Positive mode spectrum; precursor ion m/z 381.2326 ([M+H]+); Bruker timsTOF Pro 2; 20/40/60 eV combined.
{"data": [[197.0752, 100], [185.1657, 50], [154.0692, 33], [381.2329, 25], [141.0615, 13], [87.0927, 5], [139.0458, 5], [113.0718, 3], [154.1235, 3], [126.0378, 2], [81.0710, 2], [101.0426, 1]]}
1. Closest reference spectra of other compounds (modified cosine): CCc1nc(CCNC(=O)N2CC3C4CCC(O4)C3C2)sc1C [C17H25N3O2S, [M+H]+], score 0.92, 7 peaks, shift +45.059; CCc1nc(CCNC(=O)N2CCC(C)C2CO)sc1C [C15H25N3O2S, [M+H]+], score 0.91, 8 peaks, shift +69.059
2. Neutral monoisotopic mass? 380.2246
3. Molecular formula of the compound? C19H32N4O2S
4. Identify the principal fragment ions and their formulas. 197.0752 C9H13N2OS+, 185.1657 C10H21N2O+, 154.0692 C8H12NS+, 141.0615 C7H11NS+, 87.0927 C4H11N2+
5. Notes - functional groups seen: tertiary amine; urea; thiazole
6. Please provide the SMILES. CCc1nc(CCNC(=O)N2CCN(C)C3(CCOCC3)CC2)sc1C
